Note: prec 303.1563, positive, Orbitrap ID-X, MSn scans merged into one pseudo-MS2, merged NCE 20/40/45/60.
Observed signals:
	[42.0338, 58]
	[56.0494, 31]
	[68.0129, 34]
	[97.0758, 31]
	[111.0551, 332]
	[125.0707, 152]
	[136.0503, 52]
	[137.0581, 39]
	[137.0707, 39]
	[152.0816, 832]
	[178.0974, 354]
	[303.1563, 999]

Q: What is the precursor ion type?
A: [M+H]+
Q: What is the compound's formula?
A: C14H18N6O2
Q: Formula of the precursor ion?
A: C14H19N6O2+
Q: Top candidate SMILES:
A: COc1cc(N2CCN(c3nccn(C)c3=O)CC2)ncn1
